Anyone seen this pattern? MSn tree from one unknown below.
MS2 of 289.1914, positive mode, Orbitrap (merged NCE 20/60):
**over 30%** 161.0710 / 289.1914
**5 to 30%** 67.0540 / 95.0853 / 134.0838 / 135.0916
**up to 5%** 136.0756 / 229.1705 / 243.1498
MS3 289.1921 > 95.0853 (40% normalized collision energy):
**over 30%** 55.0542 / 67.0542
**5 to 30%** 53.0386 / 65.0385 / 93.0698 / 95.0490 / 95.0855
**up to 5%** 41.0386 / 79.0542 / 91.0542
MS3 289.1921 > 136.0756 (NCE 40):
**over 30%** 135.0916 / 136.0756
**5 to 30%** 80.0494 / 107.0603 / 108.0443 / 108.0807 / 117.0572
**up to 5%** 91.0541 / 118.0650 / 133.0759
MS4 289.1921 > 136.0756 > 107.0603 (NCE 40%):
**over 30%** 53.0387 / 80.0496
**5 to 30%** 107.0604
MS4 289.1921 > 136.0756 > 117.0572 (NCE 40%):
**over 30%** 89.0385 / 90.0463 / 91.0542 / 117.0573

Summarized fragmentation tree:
C17H25N2O2+ -(C10H14N2O2)-> C7H11+
C17H25N2O2+ -(C9H15NO)-> C8H10NO+ -(H3O)-> C8H7N+
Which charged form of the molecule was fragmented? [M+H]+
Give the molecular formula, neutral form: C17H24N2O2
Proposed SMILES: COCC1(C(=O)Nc2cnc3c(c2)CCC3)CCCCC1
